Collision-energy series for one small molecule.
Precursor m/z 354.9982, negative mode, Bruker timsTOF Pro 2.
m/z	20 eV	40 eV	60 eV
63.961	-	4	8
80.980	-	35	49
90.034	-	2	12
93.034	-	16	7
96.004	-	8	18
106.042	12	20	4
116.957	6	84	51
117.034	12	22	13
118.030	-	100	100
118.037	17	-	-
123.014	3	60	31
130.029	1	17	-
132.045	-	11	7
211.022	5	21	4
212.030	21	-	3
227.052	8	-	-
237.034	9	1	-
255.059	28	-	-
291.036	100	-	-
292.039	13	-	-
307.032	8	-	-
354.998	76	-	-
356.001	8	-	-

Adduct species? [M-H]-
Assigned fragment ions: 132.045 C8H6NO-, 130.029 C8H4NO-, 118.030 C7H4NO-, 117.034 C8H5O-, 116.957 C4H2ClS-, 96.004 C5H4S-, 90.034 C6H4N-, 80.980 C4HS-
What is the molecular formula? C14H13ClN2O3S2
Candidate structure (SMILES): CC(NS(=O)(=O)Cc1noc2ccccc12)c1ccc(Cl)s1
